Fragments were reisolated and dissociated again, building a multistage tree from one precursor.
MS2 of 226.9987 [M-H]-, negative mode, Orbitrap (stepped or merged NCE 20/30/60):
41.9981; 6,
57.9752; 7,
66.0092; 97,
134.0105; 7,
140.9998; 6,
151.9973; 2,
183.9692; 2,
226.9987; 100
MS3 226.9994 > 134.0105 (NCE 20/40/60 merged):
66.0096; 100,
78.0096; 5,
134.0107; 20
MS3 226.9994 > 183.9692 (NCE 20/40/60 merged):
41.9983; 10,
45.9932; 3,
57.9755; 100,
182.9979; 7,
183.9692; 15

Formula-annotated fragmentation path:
C5H3N6O3S- -(CH3NO2S)-> C4N5O-
C5H3N6O3S- -(CH3N2)-> C4N4O3S-
- Candidate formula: C5H4N6O3S
- Which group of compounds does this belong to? Aryl thioethers
- SMILES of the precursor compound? CSc1nc2nnc([N+](=O)[O-])c(=O)n2[nH]1
- Compound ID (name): Riamilovir
